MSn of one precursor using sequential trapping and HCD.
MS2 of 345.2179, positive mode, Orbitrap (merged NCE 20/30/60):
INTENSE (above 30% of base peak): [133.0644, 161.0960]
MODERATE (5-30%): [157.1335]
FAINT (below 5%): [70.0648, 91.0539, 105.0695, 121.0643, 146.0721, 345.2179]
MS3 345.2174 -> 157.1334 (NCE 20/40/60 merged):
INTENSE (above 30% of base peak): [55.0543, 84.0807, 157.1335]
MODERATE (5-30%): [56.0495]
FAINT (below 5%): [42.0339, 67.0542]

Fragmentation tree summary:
C20H29N2O3+ -(C12H12O2)-> C8H17N2O+
1. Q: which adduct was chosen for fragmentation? [M+H]+
2. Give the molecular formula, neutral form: C20H28N2O3
3. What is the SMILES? COc1ccc(C2(C(=O)N3CCC(N(C)C(C)=O)CC3)CCC2)cc1
